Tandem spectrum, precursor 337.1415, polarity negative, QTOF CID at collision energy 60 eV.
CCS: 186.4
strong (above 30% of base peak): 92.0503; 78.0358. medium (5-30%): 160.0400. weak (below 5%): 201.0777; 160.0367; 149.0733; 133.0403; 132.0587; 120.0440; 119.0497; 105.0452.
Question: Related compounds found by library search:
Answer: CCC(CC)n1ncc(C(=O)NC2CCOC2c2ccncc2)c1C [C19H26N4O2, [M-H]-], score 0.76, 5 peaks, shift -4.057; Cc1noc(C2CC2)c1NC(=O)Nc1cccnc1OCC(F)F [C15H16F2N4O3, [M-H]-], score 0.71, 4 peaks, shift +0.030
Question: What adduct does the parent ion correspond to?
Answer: [M-H]-
Question: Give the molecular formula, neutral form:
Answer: C17H18N6O2
Question: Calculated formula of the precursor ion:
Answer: C17H17N6O2-
Question: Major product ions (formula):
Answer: 201.0777 C10H9N4O-; 132.0587 C7H6N3-; 92.0503 C6H6N-; 78.0358 C5H4N-
Question: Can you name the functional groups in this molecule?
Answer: amide, pyridine
Question: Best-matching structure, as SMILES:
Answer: Cc1noc(-c2cccnc2NCCC(=O)NCc2ccncc2)n1
